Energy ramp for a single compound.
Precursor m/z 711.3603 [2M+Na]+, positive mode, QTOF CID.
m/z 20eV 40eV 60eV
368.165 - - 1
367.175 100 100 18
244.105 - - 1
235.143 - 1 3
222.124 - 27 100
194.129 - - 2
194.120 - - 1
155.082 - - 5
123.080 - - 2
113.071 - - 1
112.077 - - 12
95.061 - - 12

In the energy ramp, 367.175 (C18H24N4NaO3+) starts as the base peak and 222.124 (C11H16N3O2+) ends as it.
1. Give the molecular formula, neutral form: C18H24N4O3
2. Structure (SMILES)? CC1OCCN(Cc2noc3c2CCCC3)C1c1nc(C2CC2)no1
